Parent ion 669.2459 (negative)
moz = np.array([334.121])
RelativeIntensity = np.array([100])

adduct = [2M-H]-
neutral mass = 335.1270
formula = C19H17N3O3
fragments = 334.121 C19H16N3O3-
instrument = Bruker timsTOF Pro 2
collision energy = 20 eV
ccs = 243.6
